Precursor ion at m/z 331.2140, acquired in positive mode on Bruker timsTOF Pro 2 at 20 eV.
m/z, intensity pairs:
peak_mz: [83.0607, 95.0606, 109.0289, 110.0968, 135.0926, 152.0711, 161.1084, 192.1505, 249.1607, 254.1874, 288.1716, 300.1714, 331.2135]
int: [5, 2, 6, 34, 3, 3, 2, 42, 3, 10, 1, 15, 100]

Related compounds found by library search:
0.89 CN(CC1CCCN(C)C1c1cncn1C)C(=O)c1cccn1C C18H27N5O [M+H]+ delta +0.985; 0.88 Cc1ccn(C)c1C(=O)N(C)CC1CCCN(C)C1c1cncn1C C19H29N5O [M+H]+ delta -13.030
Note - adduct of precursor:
[M+H]+
Which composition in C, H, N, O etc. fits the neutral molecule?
C18H26N4O2
List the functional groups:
amide, tertiary amine, piperidine, furan, imidazole
Identify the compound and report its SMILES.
c1cc(C(=O)N(C)CC2CCCN(C)C2c2cncn2C)c(C)o1
